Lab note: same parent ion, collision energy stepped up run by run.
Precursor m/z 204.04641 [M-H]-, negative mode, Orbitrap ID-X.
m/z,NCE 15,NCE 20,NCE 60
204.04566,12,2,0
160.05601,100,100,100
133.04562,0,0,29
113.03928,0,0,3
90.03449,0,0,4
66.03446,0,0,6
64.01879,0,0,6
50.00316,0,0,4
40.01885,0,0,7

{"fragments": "160.05601 C10H7FN-", "formula": "C11H8FNO2", "smiles": "O=C(O)c1c[nH]cc1-c1ccc(F)cc1", "name": "4-(4-fluorophenyl)-1H-pyrrole-3-carboxylic acid"}
